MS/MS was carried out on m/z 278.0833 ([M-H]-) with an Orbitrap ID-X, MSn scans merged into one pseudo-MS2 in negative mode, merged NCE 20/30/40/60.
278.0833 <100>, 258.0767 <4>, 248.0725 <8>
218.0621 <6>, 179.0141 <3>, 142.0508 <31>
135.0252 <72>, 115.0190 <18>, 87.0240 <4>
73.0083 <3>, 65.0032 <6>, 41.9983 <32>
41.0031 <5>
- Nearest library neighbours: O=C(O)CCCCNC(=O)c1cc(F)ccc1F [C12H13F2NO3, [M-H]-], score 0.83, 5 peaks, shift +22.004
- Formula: C14H14FNO4
- Assign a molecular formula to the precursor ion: C14H13FNO4-
- Product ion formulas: 248.0725 C13H11FNO3-, 142.0508 C6H8NO3-, 135.0252 C8H4FO-, 115.0190 C8H3O-, 41.9983 CNO-
- Key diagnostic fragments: 41.9983 = cyanate
- Anyone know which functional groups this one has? amide; alcohol; benzene ring; furan; aryl fluoride
- Predicted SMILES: O=C(NC1(CO)CCOC1)c1cc(F)cc2ccoc12
